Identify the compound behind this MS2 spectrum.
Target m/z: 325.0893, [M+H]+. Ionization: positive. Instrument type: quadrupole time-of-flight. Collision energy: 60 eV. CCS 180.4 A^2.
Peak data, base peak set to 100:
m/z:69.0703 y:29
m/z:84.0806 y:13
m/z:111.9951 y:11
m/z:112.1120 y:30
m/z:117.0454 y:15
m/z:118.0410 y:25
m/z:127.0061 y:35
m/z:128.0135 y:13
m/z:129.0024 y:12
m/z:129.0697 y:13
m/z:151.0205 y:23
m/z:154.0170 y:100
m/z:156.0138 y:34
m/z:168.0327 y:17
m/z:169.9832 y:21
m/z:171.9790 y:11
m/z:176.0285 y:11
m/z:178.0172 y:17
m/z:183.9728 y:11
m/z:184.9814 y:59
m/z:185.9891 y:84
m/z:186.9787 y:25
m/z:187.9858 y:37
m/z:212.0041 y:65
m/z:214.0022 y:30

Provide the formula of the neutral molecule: C14H17ClN4OS
Best-matching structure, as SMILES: CC(Sc1nc2ncc(Cl)cc2[nH]1)C(=O)NC1CCCC1
